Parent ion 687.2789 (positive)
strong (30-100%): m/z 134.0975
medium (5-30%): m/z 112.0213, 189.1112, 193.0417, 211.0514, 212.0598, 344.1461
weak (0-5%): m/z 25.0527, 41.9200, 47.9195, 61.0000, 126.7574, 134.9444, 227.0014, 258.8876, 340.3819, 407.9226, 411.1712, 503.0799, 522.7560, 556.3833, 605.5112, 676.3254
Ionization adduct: [2M+H]+
Q: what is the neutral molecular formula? C18H21N3O2S
Give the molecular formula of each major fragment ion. 193.0417 C9H9N2OS+; 134.0975 C9H12N+; 112.0213 C5H6NS+
Calc. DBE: 10
Output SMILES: Cc1csc(CNC(=O)C2CC(=O)N(c3cccc(C)c3C)C2)n1
Instrument: Bruker timsTOF Pro 2
Which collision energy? 60 eV
CCS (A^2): 244.3
